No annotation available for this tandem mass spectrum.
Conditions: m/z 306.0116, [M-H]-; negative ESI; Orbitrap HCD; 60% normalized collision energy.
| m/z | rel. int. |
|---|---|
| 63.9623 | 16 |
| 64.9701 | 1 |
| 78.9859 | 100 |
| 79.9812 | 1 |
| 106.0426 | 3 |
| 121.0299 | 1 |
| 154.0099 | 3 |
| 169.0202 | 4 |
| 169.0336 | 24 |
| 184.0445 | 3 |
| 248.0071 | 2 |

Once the [M-H]- adduct is accounted for, M = 306.0116 + 1.0073 = 307.0189 Da.
5 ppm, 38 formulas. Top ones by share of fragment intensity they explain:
C8H7F2N5O4S +0.6 ppm, 100%
C10H13NO6S2 +1.5 ppm, 100%
C12H10N3O3PS +2.7 ppm, 100%
C12H15Cl2NO2S -3.8 ppm, 100%
C11H6FN5O3S +4.4 ppm, 100%
Fragment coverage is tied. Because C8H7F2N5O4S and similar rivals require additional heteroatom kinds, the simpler C10H13NO6S2 is chosen (+1.5 ppm; RDBE 5).
Working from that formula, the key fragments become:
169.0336 C8H9O2S-, loss of C2H3NO4S
169.0202 C7H7NO2S-, loss of C3H5O4S
78.9859 CH3O2S-, loss of C9H9NO4S
63.9623 O2S-, loss of C10H12NO4S
Possible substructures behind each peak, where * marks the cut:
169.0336 *c1cc(S(C)(=O)=O)ccc1C
169.0202 *NS(=O)(=O)c1cc(*)ccc1C
78.9859 *S(C)(=O)=O
Pretty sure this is Cc1ccc(S(C)(=O)=O)cc1S(=O)(=O)NCC(=O)O - formula checks out as C10H13NO6S2.
